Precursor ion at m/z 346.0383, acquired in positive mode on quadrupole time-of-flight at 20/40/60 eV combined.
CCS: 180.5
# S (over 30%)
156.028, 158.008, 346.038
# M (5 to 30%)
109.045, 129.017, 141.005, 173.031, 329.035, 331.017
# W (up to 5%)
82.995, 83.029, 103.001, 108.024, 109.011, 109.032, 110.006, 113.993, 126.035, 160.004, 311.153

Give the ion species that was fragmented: [M+H]+
Uncharged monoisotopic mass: 345.0305
What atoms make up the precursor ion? C14H14F2NO3S2+
Assign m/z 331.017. C13H11F2NO3S2+
Losses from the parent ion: CH3 (a methyl radical) to 331.017
Which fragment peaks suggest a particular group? 109.045 = fluorobenzyl
Which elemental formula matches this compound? C14H13F2NO3S2
Please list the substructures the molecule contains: aniline nitrogen, sulfonamide, benzene ring, aryl fluoride
Structure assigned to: 4-fluoro-N-(3-fluoro-4-methanesulfinylphenyl)-3-methylbenzene-1-sulfonamide
SMILES: Cc1cc(S(=O)(=O)Nc2ccc(S(C)=O)c(F)c2)ccc1F
